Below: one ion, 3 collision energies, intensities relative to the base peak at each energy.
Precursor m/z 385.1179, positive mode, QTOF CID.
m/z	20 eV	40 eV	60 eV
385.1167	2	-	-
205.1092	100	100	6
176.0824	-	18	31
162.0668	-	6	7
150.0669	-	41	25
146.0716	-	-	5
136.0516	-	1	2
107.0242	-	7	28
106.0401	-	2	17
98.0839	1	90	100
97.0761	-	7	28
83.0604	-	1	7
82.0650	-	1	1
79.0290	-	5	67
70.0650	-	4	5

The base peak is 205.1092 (C10H13N4O+) when the collision energy is low and 98.0839 (C5H10N2+) when it is high.
adduct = [M+H]+
fragments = 205.1092 C10H13N4O+; 176.0824 C9H10N3O+; 150.0669 C7H8N3O+; 107.0242 C5H3N2O+; 106.0401 C5H4N3+; 98.0839 C5H10N2+; 97.0761 C5H9N2+; 79.0290 C4H3N2+
formula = C18H17ClN6O2
name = 2-(4-{[3-(4-chlorophenyl)-1,2,4-oxadiazol-5-yl]methyl}piperazine-1-carbonyl)pyrazine
smiles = O=C(c1cnccn1)N1CCN(Cc2nc(-c3ccc(Cl)cc3)no2)CC1
